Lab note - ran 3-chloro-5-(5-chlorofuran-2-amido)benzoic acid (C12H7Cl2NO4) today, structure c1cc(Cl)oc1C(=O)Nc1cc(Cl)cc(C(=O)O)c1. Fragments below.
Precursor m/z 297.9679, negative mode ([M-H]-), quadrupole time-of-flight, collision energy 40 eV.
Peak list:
strong (>30%): 151.991 154.030 170.002 182.025 218.002
medium (5-30%): 65.002 116.013 117.017 126.032 169.998 195.983 195.986
Ion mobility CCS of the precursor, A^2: 162.6
